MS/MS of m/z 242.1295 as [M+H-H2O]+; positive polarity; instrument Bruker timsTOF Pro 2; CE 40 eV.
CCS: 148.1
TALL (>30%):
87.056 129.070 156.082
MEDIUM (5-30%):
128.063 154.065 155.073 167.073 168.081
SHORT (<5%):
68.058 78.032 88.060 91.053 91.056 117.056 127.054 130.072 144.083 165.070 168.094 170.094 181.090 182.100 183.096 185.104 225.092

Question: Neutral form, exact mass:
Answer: 259.1321
Question: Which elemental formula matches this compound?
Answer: C14H17N3O2
Question: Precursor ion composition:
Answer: C14H16N3O+
Question: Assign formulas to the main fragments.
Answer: 87.056 C3H7N2O+
Question: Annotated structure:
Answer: O=C(NCCNc1ccccc1)NCc1ccco1
